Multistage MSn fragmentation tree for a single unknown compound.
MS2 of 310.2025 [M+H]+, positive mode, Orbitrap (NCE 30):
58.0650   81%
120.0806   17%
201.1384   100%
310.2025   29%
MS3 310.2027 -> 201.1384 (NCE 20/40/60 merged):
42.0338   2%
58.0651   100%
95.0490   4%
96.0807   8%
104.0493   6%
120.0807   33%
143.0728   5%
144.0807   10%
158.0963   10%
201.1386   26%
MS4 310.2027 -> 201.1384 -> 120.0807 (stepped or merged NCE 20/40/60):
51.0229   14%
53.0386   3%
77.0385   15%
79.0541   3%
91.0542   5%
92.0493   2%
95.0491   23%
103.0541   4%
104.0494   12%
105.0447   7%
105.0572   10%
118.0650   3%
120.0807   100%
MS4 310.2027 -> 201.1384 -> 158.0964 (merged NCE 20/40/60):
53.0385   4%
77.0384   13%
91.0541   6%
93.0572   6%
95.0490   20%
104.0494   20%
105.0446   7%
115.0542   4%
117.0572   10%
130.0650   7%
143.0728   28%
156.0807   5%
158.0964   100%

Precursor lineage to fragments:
C18H24N5+ -(C5H7N3)-> C13H17N2+ -(C5H7N)-> C8H10N+
C18H24N5+ -(C5H7N3)-> C13H17N2+ -(C2H5N)-> C11H12N+
- Formula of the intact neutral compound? C18H23N5
- Any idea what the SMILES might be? c1ccc(N2CC3CN(Cc4nnc5n4CCC5)CC3C2)cc1
